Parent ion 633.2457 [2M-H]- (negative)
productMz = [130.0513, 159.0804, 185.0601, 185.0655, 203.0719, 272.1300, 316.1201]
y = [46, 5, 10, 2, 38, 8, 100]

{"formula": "C17H19NO5", "fragments": "316.1201 C17H18NO5-, 272.1300 C16H18NO3-, 185.0601 C12H9O2-, 159.0804 C11H11O-, 130.0513 C5H8NO3-", "smiles": "Cc1cc2occ(CC(=O)N3CCOCC3C(=O)O)c2cc1C", "instrument": "Bruker timsTOF Pro 2", "collision_energy": "stepped 20/40/60 eV", "ccs": "237.8"}
